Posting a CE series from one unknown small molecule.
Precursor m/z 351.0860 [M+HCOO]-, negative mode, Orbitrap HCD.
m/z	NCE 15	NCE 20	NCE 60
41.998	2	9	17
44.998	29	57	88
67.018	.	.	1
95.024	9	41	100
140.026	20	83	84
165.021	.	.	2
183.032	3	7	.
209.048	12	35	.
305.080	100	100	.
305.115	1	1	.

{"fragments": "305.080 C14H14ClN4O2-, 209.048 C10H10ClN2O-, 41.998 CNO-", "formula": "C14H15ClN4O2", "smiles": "Cc1c(Cl)cccc1NC(=O)NCCn1ncccc1=O"}
